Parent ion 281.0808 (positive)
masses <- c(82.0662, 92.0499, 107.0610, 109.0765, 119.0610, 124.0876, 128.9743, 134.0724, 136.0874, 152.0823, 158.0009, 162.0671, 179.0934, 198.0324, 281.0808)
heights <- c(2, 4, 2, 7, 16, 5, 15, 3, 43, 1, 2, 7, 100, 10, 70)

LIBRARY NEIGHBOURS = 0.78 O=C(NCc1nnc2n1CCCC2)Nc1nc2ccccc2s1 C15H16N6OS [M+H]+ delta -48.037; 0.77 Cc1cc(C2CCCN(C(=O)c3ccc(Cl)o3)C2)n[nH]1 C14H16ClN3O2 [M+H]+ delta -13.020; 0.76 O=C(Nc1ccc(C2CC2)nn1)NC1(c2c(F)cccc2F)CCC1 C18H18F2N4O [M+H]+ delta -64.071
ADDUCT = [M+H]+
NEUTRAL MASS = 280.0727
CANDIDATE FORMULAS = C12H13ClN4O2 (+2.9 ppm), C11H18Cl2N2O2 (-3.6 ppm), C9H16F4O3S (-7.5 ppm); 44 CHNOPSFCl formulas within 10 ppm
FORMULA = C12H13ClN4O2
SMILES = Nc1cn[nH]c1C1CCN(C(=O)c2ccc(Cl)o2)C1
INSTRUMENT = Bruker timsTOF Pro 2
COLLISION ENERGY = 20 eV
CCS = 161.1
